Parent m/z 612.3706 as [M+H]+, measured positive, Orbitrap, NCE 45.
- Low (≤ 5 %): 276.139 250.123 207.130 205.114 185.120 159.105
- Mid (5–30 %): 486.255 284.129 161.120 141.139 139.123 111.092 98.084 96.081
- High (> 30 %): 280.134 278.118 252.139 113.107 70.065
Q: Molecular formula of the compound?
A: C37H46FN5O2
Q: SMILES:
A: Cc1c(C)n(CCCN2CCN(C)CC2)c2ccc(Oc3cccc(C(=O)N4CCN(CCc5ccc(F)cc5)CC4)c3)cc12
